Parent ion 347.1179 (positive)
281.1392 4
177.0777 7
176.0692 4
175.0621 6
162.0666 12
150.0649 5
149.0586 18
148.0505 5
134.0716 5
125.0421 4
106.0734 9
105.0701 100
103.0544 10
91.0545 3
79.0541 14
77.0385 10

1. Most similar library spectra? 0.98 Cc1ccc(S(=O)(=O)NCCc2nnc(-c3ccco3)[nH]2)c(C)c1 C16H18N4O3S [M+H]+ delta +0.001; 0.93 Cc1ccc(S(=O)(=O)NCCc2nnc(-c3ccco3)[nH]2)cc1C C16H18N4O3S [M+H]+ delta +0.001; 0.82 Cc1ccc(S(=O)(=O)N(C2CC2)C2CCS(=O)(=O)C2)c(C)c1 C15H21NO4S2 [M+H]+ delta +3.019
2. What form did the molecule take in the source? [M+H]+
3. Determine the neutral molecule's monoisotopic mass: 346.1100
4. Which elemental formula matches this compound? C16H18N4O3S
5. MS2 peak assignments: 177.0777 C8H9N4O+; 162.0666 C8H8N3O+; 105.0701 C8H9+; 103.0544 C8H7+; 77.0385 C6H5+
6. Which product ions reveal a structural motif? 77.0385 = phenyl
7. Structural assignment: Cc1ccc(C)c(S(=O)(=O)NCCc2nnc(-c3ccco3)[nH]2)c1
8. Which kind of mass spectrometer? Bruker timsTOF Pro 2
9. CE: 40 eV
10. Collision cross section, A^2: 179.9
